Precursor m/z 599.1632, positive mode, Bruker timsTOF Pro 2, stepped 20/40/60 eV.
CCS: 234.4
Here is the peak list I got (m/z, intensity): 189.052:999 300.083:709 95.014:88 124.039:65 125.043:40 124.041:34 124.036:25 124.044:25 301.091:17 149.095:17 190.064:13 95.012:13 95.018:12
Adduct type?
[2M+H]+
Formula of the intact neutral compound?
C14H12F3NO3
Formula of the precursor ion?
C28H25F6N2O6+
For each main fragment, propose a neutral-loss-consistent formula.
124.039 C6H6NO2+
Chemical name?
N-{[4-(2,2,2-trifluoroethoxy)phenyl]methyl}furan-2-carboxamide
SMILES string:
O=C(NCc1ccc(OCC(F)(F)F)cc1)c1ccco1
